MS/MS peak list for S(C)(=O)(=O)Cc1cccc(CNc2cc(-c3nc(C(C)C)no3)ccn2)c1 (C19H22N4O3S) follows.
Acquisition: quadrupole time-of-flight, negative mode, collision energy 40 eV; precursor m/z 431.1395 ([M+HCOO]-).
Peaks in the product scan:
Peak m/z:
78.985; 145.028; 173.047; 202.086; 262.085; 263.093; 279.088; 291.125; 305.141; 341.072; 342.079; 385.132
rel. int.:
23.3; 17.0; 6.0; 39.8; 82.8; 100.0; 12.1; 10.3; 30.2; 7.2; 80.8; 18.5
Ion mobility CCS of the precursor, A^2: 220.1
